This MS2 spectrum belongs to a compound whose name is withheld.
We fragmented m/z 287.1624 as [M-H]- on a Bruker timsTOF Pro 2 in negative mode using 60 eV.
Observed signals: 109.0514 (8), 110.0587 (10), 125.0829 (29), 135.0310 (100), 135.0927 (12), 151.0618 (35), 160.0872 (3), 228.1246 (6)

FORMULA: C14H20N6O
SMILES: CC(C)c1nnc(NC(=O)c2n[nH]c3c2CCCCC3)[nH]1
